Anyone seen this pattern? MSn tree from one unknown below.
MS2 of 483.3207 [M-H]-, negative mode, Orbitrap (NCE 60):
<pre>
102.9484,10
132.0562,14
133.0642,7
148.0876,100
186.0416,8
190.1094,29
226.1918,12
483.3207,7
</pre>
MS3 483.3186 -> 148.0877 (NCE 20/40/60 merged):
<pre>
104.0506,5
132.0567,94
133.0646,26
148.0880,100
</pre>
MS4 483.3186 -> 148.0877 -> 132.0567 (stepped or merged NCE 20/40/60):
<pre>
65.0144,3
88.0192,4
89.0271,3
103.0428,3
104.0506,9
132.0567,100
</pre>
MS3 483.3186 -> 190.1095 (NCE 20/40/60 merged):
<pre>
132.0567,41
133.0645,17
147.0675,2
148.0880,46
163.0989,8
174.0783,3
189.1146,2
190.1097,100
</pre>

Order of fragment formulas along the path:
C25H39N8O2- -(C17H29N5O2)-> C8H10N3- -(CH4)-> C7H6N3-
C25H39N8O2- -(C16H27N3O2)-> C9H12N5-
What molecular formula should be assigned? C25H40N8O2. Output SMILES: CC(=O)NC1CC(NC(C)(C)C)CCC1N1CCC(Nc2ncnc3cc(C(C)(C)C)nn23)C1=O.
